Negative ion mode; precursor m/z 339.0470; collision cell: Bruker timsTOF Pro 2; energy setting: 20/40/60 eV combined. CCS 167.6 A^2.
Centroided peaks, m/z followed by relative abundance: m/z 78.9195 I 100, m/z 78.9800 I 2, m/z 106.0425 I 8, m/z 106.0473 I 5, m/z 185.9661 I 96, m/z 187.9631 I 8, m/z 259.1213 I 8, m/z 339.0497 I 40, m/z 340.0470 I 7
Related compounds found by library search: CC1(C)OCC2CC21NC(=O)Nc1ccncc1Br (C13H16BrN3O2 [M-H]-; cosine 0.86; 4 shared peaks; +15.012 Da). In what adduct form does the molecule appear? [M-H]-. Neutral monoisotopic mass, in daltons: 340.0535. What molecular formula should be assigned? C13H17BrN4O2. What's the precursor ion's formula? C13H16BrN4O2-. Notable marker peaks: 78.9195 = bromide. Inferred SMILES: O=C(NCc1ncc(Br)cn1)NC1CC12CCOCC2.
